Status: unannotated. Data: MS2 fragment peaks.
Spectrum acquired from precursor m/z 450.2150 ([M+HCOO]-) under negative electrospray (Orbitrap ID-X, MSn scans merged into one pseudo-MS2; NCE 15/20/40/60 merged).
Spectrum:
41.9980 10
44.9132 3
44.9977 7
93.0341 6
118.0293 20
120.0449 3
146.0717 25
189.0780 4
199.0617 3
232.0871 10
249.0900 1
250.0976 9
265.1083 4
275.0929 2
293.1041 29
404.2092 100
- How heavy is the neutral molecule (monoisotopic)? 405.2165
- Formula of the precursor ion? C24H28N5O4-
- Major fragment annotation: 404.2092 C23H26N5O2-, 293.1041 C16H13N4O2-, 146.0717 C8H8N3-
- Looking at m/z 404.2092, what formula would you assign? C23H26N5O2-
- What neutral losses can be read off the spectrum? CH2O2 (formic acid from the adduct) to 404.2092
- Which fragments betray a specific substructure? 41.9980 = cyanate
- Formula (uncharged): C23H27N5O2
- Hydrogen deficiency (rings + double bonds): 13
- Functional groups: amide, tertiary amine, benzene ring, pyridine, piperidine, pyrazole
- Candidate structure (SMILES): Cc1cc(C(=O)NC2CC3(CCN(C)CC3)Oc3ccccc32)c2c(C)[nH]nc2n1
